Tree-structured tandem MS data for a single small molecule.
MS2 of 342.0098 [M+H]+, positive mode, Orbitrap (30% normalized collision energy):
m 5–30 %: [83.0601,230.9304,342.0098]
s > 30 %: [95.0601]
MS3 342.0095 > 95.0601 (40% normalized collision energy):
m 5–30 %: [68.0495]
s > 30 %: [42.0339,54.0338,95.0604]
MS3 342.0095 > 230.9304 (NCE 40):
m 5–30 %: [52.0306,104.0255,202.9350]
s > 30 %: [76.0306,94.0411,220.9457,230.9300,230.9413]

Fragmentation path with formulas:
C12H13IN3O+ -(C7H6INO)-> C5H7N2+
C12H13IN3O+ -(C5H9N3)-> C7H4IO+
Q: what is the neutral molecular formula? C12H12IN3O. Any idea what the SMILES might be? Cn1cc(CNC(=O)c2cccc(I)c2)cn1. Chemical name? 3-iodo-N-[(1-methyl-1H-pyrazol-4-yl)methyl]benzamide.
